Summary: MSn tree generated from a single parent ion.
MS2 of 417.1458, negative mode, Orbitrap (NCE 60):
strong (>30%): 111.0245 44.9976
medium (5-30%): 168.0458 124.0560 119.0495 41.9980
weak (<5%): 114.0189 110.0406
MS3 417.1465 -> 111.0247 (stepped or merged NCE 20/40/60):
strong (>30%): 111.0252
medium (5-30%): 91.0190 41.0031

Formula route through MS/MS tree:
C21H22FN2O6- -(C15H18N2O5)-> C6H4FO-
{"adduct": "[M+HCOO]-", "formula": "C20H21FN2O4", "smiles": "O=C(COc1ccc(F)cc1)NCC(=O)N1CCOC(c2ccccc2)C1"}
